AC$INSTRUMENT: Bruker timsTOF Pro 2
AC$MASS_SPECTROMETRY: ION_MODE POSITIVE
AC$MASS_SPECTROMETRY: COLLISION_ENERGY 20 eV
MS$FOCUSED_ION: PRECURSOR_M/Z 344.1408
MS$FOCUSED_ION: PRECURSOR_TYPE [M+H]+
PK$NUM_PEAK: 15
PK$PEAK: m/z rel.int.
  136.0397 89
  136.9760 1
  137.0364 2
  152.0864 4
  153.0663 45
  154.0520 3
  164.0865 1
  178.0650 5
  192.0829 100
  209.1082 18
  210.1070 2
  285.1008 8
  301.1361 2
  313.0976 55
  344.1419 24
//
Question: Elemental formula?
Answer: C18H18FN3O3
Question: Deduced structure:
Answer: Cc1ccc(C(=O)NC2CC(=O)N(C)C2c2ccc(F)cc2)c(=O)[nH]1
